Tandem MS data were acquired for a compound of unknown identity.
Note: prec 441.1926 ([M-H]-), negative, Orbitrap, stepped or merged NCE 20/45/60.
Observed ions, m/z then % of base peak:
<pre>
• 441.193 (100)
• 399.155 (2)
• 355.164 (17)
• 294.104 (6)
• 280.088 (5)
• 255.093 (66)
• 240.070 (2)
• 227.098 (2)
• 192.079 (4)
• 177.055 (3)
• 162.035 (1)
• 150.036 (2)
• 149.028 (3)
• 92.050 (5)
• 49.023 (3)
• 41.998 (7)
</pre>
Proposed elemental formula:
C23H27FN4O4
Inferred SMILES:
Cc1[nH]c(C=C2C(=O)Nc3ccc(F)cc32)c(C)c1C(=O)NCC(O)CN1CCOCC1
